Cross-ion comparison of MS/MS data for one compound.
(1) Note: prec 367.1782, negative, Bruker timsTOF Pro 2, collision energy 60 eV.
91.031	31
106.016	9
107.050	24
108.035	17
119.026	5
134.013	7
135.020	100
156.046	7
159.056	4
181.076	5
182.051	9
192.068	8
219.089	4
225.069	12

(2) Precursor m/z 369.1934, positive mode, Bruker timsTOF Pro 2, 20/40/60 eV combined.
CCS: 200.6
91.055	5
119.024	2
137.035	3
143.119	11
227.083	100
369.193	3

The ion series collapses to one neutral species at 368.1855 from 367.1782 as [M-H]-, 368.1861 from 369.1934 as [M+H]+.
FORMULA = C20H24N4O3
FRAGMENTS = from the [M+H]+ precursor, 227.083 C13H11N2O2+; 143.119 C7H15N2O+; 91.055 C7H7+
SMILES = Cc1ccc(Oc2ccc(NC(=O)N3CCN4CCOCC4C3)cn2)cc1
